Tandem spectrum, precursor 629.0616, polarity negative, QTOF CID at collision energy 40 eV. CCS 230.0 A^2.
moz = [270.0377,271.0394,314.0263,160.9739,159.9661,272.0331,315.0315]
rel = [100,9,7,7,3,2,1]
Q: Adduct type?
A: [2M-H]-
Q: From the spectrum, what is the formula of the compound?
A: C11H13N3O4S2
Q: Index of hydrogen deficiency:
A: 7
Q: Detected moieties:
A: carboxylic acid; sulfonamide; thiophene; pyrazole
Q: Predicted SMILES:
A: Cc1cc(S(=O)(=O)N(C)c2ccn(C)n2)sc1C(=O)O
Q: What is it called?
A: 3-methyl-5-[methyl(1-methyl-1H-pyrazol-3-yl)sulfamoyl]thiophene-2-carboxylic acid
